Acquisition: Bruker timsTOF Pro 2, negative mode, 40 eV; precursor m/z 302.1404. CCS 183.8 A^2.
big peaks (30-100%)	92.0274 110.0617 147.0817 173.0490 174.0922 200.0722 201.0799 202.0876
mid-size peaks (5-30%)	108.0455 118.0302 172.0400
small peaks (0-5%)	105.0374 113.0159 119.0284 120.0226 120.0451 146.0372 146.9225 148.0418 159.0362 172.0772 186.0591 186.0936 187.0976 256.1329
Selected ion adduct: [M-H]-. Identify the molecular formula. C17H21NO4. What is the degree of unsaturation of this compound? 8. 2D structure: O=C(O)C1CCCCN1C(=O)c1ccc(OCC2CC2)cc1. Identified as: 1-[4-(cyclopropylmethoxy)benzoyl]piperidine-2-carboxylic acid.
